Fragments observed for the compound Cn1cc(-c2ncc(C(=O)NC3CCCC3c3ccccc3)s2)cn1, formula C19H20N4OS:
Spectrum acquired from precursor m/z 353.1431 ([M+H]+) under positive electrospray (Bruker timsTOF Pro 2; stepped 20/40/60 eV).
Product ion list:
- Big peaks [above 30% of base peak]: 166.0439 353.1438
- Mid-size peaks [5-30%]: 98.0063 110.0063 125.0171 139.0329 151.0203 209.0494
- Small peaks [below 5%]: 91.0548 112.0219 124.0100
CCS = 189.6
